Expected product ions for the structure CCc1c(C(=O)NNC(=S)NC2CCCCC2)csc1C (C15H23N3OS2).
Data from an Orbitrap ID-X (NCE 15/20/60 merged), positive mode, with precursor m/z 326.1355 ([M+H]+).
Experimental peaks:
* 55.054; 3 C4H7+
* 58.995; 2
* 59.024; 3 CH3N2O+
* 83.085; 5 C6H11+
* 91.054; 4
* 97.010; 14 C5H5S+
* 99.026; 15 C5H7S+
* 111.026; 4 C6H7S+
* 125.042; 25 C7H9S+
* 127.057; 29 C7H11S+
* 135.026; 6 C8H7S+
* 153.037; 55 C8H9OS+
* 185.074; 100 C8H13N2OS+
* 326.135; 9 C15H24N3OS2+
